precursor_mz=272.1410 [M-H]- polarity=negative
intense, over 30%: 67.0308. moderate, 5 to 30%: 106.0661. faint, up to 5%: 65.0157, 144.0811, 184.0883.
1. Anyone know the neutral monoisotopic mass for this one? 273.1477
2. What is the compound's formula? C15H19N3O2
3. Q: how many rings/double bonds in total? 8
4. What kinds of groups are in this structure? carboxylic acid; aniline nitrogen; benzene ring; pyrazole
5. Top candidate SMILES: Cc1cc(NC(C)CCn2cccn2)cc(C(=O)O)c1
6. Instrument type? Bruker timsTOF Pro 2
7. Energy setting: 40 eV
8. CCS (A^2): 171.0
